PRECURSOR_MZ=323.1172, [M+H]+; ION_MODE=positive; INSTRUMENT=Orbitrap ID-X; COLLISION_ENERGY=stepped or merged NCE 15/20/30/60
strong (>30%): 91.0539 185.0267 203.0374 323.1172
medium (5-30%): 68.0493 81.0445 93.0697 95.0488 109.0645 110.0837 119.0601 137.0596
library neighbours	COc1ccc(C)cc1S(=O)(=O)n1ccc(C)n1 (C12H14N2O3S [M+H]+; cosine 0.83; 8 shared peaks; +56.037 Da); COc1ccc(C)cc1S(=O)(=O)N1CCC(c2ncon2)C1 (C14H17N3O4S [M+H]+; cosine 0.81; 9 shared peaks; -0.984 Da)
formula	C14H18N4O3S
fragments	185.0267 C8H9O3S+; 109.0645 C7H9O+; 93.0697 C7H9+; 91.0539 C7H7+; 81.0445 C4H5N2+; 68.0493 C4H6N+
smiles	COc1ccc(C)cc1S(=O)(=O)N1CCC(n2ccnn2)C1
